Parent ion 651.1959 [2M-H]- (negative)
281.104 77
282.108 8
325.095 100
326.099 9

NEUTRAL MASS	326.1015
FORMULA	C16H14N4O4
SMILES	COc1ccc(C(NC(=O)c2ccc3nncn3c2)C(=O)O)cc1
INSTRUMENT	Bruker timsTOF Pro 2
COLLISION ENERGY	20 eV
CCS	251.5
